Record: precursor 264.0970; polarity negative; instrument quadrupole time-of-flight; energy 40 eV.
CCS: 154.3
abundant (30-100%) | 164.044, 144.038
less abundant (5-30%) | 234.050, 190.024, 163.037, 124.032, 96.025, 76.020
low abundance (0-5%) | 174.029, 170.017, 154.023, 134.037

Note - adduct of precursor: [M-H]-. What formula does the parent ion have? C10H13F3N3O2-. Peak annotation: 234.050 C8H7F3N3O2-, 190.024 C6H3F3N3O-, 174.029 C6H3F3N3-, 170.017 C6H2F2N3O-, 164.044 C5H5F3N3-, 144.038 C5H4F2N3-. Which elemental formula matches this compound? C10H14F3N3O2. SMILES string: c1(C)c(C(F)(F)F)n[nH]c1NC(=O)C(CC)OC. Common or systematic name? 2-methoxy-N-[4-methyl-3-(trifluoromethyl)-1H-pyrazol-5-yl]butanamide.
